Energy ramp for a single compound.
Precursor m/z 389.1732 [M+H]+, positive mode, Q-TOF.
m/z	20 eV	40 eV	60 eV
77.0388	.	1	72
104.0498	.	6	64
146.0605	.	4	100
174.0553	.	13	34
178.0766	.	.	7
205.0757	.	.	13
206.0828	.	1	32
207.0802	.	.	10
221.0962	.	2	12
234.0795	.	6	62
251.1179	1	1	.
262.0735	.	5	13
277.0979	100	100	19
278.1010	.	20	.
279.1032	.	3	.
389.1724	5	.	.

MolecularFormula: C21H20N6O2
Structure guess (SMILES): c1cccc(-n2cc(C(=O)N(C)Cc3nnc[nH]3)c(-c3ccc(OC)cc3)n2)c1
